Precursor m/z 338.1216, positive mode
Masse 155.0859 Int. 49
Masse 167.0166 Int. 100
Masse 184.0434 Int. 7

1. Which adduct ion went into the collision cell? [M+H]+
2. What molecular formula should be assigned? C20H19NO2S
3. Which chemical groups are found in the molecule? amide; benzene ring
4. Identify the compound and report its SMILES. CC(NC(=O)c1ccccc1S(C)=O)c1ccc2ccccc2c1
5. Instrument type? Bruker timsTOF Pro 2
6. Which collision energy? 20 eV
7. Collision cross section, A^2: 182.6
